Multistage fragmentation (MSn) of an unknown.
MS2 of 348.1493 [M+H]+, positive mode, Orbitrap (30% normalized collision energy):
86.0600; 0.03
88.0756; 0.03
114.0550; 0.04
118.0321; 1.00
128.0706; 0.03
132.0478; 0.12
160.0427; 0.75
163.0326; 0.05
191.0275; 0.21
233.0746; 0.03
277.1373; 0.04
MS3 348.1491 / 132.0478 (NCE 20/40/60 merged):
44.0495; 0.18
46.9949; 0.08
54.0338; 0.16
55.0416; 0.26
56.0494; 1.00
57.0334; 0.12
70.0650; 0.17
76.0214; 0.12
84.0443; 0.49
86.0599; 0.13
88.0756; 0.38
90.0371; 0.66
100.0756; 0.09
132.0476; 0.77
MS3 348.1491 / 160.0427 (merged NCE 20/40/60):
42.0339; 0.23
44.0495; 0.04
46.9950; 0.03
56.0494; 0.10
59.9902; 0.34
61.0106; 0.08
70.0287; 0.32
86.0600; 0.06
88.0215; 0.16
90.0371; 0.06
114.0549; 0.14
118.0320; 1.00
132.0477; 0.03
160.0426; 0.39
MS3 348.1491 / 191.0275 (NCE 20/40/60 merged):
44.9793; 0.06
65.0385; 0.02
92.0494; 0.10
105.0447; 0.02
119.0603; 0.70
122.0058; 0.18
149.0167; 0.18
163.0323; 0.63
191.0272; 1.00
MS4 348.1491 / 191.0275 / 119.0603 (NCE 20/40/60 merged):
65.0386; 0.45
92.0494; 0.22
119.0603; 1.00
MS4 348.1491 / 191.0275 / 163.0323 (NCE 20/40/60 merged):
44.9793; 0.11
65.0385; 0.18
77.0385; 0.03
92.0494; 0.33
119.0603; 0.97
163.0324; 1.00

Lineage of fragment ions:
C16H22N5O2S+, minus C11H12N4O gives C5H10NOS+
C16H22N5O2S+, minus C10H12N4 gives C6H10NO2S+
Which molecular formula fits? C16H21N5O2S. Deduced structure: CC(C)c1ccc(-n2nnnc2SCC(=O)N2CCOCC2)cc1.
